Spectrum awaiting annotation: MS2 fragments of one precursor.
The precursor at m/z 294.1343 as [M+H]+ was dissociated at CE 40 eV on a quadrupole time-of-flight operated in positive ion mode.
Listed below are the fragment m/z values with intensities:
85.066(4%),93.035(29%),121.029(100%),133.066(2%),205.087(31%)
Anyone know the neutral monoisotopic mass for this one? 293.1263
Fragment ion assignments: 205.087 C12H13O3+, 121.029 C7H5O2+, 93.035 C6H5O+, 85.066 C5H9O+
Anyone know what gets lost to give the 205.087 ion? C3H7NO2
Formula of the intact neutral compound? C15H19NO5
Rings/DBs: 7
Can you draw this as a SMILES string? CC(NC(=O)c1cccc(OCC2CCCO2)c1)C(=O)O
